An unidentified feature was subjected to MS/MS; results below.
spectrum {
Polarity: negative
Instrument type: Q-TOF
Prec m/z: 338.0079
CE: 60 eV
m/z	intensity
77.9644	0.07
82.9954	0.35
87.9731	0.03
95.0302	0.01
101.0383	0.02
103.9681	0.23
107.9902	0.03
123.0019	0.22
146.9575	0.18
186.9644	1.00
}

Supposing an [M-H]- ion, M works out to 338.0079 + 1.0073 = 339.0152 Da.
113 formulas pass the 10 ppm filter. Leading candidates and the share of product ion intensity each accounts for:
C7H9F4N3O6S +1.1 ppm, 100%
C13H10FN3O3S2 +1.2 ppm, 100%
C10H11F2N3O4S2 -2.1 ppm, 100%
C12H12ClF2NO4S +2.4 ppm, 100%
C11H12F2NO5PS +2.9 ppm, 100%
Fragment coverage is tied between C13H10FN3O3S2 and C7H9F4N3O6S; the assignment is C13H10FN3O3S2 (+1.2 ppm, RDBE 10).
Annotated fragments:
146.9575 C4H3O2S2-, loss of C9H6FN3O
82.9954 C4H3S-, loss of C9H6FN3O3S
77.9644 NO2S-, loss of C13H9FN2OS
Product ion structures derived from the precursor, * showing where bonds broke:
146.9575 *S(=O)(=O)c1ccsc1
82.9954 *c1ccsc1
77.9644 *NS(*)(=O)=O
Thus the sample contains N-[5-(5-fluoro-2-methylphenyl)-1,3,4-oxadiazol-2-yl]thiophene-3-sulfonamide (C13H10FN3O3S2), drawn as c1cc(S(=O)(=O)Nc2nnc(-c3cc(F)ccc3C)o2)cs1.
